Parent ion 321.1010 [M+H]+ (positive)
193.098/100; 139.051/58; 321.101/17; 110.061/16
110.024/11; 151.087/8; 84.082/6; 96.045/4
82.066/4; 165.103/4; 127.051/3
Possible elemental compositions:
C16H17ClN2O3 (+3.0 ppm), C7H22ClN6O2PS (-4.3 ppm), C10H12N10OS (+6.6 ppm); 75 CHNOPSFCl formulas within 10 ppm
What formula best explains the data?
C16H17ClN2O3
State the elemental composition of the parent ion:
C16H18ClN2O3+
Which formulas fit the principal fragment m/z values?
193.098 C10H13N2O2+; 139.051 C6H7N2O2+; 110.061 C6H8NO+
Any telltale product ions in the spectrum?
84.082 = tetrahydropyridinium (piperidine type)
Anyone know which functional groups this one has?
amide; benzene ring; piperidine; aryl chloride
Inferred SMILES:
Cc1cc(C(=O)N2CCC(Oc3ccccc3Cl)CC2)no1
Instrument:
Bruker timsTOF Pro 2
Energy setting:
20 eV
CCS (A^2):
172.9
